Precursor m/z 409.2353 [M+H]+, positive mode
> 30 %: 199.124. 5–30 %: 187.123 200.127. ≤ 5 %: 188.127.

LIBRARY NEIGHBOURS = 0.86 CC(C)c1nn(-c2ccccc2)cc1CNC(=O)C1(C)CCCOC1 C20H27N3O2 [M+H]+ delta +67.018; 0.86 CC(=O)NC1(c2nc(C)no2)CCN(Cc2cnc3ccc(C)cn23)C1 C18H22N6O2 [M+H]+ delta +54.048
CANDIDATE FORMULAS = C16H34Cl2N8 (-0.8 ppm), C22H28N6O2 (+1.6 ppm), C21H32N2O6 (+4.9 ppm); 68 CHNOPSFCl formulas within 10 ppm
FORMULA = C22H28N6O2
GROUPS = urea; benzene ring; piperidine; pyrazole
NAME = N-[(1-benzyl-3,5-dimethyl-1H-pyrazol-4-yl)methyl]-3-(3-methyl-1,2,4-oxadiazol-5-yl)piperidine-1-carboxamide
SMILES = Cc1noc(C2CCCN(C(=O)NCc3c(C)nn(Cc4ccccc4)c3C)C2)n1
INSTRUMENT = Bruker timsTOF Pro 2
COLLISION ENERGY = 20 eV
CCS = 193.9
